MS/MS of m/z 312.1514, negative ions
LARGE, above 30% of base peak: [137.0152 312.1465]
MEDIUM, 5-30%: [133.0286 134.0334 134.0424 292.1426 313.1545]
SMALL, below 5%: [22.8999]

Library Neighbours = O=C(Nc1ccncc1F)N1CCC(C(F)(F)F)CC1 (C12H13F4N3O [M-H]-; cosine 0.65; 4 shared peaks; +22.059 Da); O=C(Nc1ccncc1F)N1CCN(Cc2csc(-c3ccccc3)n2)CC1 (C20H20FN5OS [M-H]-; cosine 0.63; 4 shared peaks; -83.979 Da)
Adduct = [M-H]-
Formula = C18H20FN3O
Precursor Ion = C18H19FN3O-
Fragments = 137.0152 C6H2FN2O-, 134.0334 C6H4N3O-, 133.0286 C6H3N3O-
Smiles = O=C(Nc1ccncc1F)N1CCC(Cc2ccccc2)CC1
Name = 4-benzyl-N-(3-fluoropyridin-4-yl)piperidine-1-carboxamide
Instrument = Bruker timsTOF Pro 2
Collision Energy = 40 eV
Ccs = 193.7
